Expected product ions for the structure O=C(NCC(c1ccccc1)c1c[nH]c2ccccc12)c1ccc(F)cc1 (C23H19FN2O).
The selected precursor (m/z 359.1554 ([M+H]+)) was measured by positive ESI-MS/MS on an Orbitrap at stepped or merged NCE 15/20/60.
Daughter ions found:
strong (>30%): 103.0539 [C8H7+] 123.0238 [C7H4FO+] 220.1120 [C16H14N+] 242.0975 [C15H13FNO+]
medium (5-30%): 142.0649 [C10H8N+]
weak (<5%): 113.0394 115.0539 [C9H7+] 118.0649 [C8H8N+] 204.0807 [C15H10N+] 205.0885 [C15H11N+] 359.1557 [C23H20FN2O+]
